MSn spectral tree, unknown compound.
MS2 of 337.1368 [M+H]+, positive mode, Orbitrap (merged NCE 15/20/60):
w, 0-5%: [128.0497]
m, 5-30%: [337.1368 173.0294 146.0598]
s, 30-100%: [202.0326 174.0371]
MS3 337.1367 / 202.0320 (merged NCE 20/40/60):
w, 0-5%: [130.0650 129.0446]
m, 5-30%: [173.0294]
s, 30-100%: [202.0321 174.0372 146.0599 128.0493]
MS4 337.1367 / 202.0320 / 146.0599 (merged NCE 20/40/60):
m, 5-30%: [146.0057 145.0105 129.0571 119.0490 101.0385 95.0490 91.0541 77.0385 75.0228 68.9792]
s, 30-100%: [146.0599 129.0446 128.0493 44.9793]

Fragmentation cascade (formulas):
C20H21N2OS+, minus C9H13N gives C11H8NOS+, minus C2S gives C9H8NO+
FORMULA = C20H20N2OS
SMILES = Cc1cc(C)c(NC(=O)CSc2nccc3ccccc23)c(C)c1
